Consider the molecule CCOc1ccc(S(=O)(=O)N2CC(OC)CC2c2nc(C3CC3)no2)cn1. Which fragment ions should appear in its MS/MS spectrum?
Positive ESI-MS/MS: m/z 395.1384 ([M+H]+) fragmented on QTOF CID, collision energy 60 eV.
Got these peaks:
(66.0342, 23%) "C4H4N+",
(68.0499, 57%) "C4H6N+",
(77.0389, 100%),
(78.0340, 8%) "C5H4N+",
(79.0545, 15%),
(82.0286, 6%),
(94.0295, 81%) "C5H4NO+",
(100.0765, 41%) "C5H10NO+",
(107.0374, 75%),
(110.0240, 16%),
(122.0607, 25%) "C7H8NO+",
(138.0560, 3%) "C7H8NO2+",
(150.0672, 2%) "C7H8N3O+",
(157.9909, 15%) "C5H4NO3S+",
(186.0227, 5%) "C7H8NO3S+",
(190.0174, 4%)
CCS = 188.2
